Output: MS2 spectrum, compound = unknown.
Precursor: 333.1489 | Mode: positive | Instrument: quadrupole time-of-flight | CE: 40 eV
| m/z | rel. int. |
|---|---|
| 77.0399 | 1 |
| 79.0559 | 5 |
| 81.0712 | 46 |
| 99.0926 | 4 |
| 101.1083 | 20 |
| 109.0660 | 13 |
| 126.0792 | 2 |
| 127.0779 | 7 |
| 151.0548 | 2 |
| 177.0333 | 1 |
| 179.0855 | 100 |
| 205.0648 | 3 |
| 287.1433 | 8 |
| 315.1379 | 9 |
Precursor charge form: [M+H]+. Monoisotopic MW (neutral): 332.1406. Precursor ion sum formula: C14H25N2O5S+. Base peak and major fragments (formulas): 109.0660 C7H9O+; 101.1083 C5H13N2+; 81.0712 C6H9+. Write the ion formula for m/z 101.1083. C5H13N2+. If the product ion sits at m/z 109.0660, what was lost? C7H16N2O4S. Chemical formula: C14H24N2O5S. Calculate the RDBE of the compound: 4. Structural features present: carboxylic acid, amide, sulfonamide. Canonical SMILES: C(=O)(C1CCCC(C(=O)O)C1)N1CCCN(S(C)(=O)=O)CC1.
